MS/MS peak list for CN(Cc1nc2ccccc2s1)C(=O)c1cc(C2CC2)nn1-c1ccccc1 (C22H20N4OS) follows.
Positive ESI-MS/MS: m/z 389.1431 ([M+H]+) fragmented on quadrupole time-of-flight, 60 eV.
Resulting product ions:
{"peak_mz": [211.087, 182.084, 168.068, 155.061, 148.022, 129.068, 116.050], "rel": [999, 140, 248, 169, 234, 141, 212], "annotation": ["C13H11N2O+", "C12H10N2+", "C11H8N2+", "C10H7N2+", "C8H6NS+", "", ""]}
